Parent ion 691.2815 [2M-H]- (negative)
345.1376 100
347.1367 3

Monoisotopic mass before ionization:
346.1448
Best-fit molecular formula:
C19H23ClN2O2
MS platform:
Bruker timsTOF Pro 2
CE:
20 eV
CCS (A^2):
257.0
